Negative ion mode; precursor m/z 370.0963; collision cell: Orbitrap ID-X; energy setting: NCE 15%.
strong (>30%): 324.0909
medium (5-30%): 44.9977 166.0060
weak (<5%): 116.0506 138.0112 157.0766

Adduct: [M+HCOO]-
Neutral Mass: 325.0982
Precursor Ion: C19H17ClN3O3-
Fragments: 324.0909 C18H15ClN3O-; 166.0060 C8H5ClNO-; 157.0766 C10H9N2-
Neutral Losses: CH2O2 (formic acid from the adduct) to 324.0909
Formula: C18H16ClN3O
Rdbe: 12
Groups: amide, benzene ring, pyrazole, aryl chloride
Smiles: Cc1cc(C(=O)NCc2ccc(Cl)cc2)n(-c2ccccc2)n1
Name: N-[(4-CHLOROPHENYL)METHYL]-3-METHYL-1-PHENYL-1H-PYRAZOLE-5-CARBOXAMIDE
